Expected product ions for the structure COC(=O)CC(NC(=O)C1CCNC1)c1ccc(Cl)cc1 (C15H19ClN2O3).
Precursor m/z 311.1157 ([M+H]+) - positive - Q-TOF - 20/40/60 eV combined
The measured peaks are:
70.0653 16
86.0602 7
91.0543 20
97.0765 5
98.0602 34
115.0871 21
125.0156 5
138.9948 5
155.0265 100
197.0372 14
311.1162 62
Ion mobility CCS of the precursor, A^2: 179.3
